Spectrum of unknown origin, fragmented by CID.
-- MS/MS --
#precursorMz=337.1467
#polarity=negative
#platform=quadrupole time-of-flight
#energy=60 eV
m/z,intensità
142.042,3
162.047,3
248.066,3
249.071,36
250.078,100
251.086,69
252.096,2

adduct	[M-H]-
formula	C19H19FN4O
smiles	Fc1cccc2c(Nc3cccc(CN4CCOCC4)c3)ncnc12
name	8-fluoro-N-{3-[(morpholin-4-yl)methyl]phenyl}quinazolin-4-amine
